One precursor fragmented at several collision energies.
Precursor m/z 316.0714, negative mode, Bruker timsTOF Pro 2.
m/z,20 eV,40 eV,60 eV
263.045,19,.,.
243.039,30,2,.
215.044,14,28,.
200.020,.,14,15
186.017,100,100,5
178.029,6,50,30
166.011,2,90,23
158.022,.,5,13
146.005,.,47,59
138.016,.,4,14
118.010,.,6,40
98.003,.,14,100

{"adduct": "[M-H]-", "formula": "C13H11F4N3O2", "smiles": "CN(CCC#N)C(=O)C(=O)Nc1cc(C(F)(F)F)ccc1F"}
